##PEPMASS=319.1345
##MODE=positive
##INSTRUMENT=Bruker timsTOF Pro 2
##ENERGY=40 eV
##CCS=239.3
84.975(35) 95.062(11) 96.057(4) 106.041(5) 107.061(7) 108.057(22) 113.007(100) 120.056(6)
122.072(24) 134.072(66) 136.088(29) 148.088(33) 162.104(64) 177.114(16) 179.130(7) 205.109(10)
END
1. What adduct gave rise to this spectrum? [M+H]+
2. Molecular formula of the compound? C14H18N6OS
3. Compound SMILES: CCc1nnsc1C(=O)N1CCCN(c2cccnn2)CC1
4. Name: 1-(4-ethyl-1,2,3-thiadiazole-5-carbonyl)-4-(pyridazin-3-yl)-1,4-diazepane
